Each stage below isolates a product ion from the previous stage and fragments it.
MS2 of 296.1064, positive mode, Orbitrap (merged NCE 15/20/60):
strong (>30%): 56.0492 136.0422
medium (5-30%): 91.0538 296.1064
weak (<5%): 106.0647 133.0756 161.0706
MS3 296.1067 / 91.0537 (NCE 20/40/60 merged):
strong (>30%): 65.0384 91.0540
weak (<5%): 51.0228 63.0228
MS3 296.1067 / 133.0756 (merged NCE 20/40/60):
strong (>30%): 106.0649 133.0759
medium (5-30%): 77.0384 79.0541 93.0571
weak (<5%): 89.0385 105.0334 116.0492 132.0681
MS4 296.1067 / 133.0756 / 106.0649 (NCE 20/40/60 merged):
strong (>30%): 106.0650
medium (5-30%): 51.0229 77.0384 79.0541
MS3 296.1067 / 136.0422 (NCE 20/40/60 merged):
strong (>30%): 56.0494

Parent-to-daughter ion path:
C13H18N3O3S+, minus C6H11N3O3S gives C7H7+
C13H18N3O3S+, minus C5H9NO3S gives C8H9N2+, minus CHN gives C7H8N+
C13H18N3O3S+, minus C9H8N2O gives C4H10NO2S+
Question: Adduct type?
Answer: [M+H]+
Question: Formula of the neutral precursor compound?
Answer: C13H17N3O3S
Question: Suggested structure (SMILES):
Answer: CS(=O)(=O)CCC(N)c1nc(Cc2ccccc2)no1
